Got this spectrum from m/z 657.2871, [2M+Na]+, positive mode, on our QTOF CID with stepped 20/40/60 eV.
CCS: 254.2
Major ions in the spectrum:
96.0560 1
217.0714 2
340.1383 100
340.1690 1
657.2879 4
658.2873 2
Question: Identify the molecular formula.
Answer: C15H19N5O3
Question: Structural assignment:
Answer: COC1CC(c2ncn[nH]2)N(C(=O)c2noc3c2CCCC3)C1
